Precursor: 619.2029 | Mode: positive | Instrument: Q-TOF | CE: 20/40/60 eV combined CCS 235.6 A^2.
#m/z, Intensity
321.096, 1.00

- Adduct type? [2M+Na]+
- Molecule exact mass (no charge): 298.1066
- Neutral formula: C15H14N4O3
- Note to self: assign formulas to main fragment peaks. 321.096 C15H14N4NaO3+
